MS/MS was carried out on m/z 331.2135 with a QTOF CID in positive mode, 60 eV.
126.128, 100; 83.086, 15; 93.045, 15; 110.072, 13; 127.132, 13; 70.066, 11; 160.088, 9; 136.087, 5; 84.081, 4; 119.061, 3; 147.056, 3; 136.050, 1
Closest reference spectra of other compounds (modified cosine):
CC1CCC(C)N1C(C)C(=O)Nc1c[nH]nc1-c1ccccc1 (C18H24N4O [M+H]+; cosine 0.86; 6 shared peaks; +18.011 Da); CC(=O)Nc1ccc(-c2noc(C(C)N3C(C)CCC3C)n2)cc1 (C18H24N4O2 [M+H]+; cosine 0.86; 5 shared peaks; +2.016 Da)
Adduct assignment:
[M+H]+
Give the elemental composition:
C18H26N4O2
Substructure-indicative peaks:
70.066 = pyrrolinium (proline/pyrrolidine immonium)
Elucidated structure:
CC1CCC(C)N1C(C)C(=O)Nc1ccc(NC(=O)C2CC2)nc1
